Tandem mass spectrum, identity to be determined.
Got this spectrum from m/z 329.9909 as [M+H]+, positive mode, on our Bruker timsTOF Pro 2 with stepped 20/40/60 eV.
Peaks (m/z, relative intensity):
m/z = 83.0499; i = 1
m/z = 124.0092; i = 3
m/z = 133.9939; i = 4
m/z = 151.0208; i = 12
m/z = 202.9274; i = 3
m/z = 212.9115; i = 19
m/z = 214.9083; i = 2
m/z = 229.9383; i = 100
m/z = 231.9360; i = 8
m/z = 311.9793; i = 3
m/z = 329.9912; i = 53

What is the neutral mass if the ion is [M+H]+? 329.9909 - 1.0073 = 328.9836 Da.
Elemental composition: C11H12BrN3O2S, +0.8 ppm, RDBE 7.
Top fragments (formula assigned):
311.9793 C11H11BrN3OS+, loss of water (H2O)
229.9383 C6H5BrN3S+, loss of C5H8O2
212.9115 C6H2BrN2S+, loss of C5H11NO2
133.9939 C6H2N2S+, loss of C5H11BrNO2
Best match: C1(O)CC(Nc2ncc3scc(Br)c3n2)CC1O [C11H12BrN3O2S]
